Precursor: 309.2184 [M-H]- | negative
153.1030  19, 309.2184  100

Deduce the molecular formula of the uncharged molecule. C17H30N2O3
Can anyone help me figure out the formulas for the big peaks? 153.1030 C8H13N2O-
Structure, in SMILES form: CCCCCC(O)CCC(=O)NNC1=CC(=O)CC(C)(C)C1
MS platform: Orbitrap ID-X
CE: NCE 20
